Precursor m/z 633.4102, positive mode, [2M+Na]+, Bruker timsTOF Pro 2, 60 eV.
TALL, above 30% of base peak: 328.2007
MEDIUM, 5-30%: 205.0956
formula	C17H27N3O2
name	N-[(2S)-1-oxo-1-(piperidin-1-yl)propan-2-yl]-2,3,3a,4,7,7a-hexahydro-1H-isoindole-2-carboxamide
smiles	CC(NC(=O)N1CC2CC=CCC2C1)C(=O)N1CCCCC1
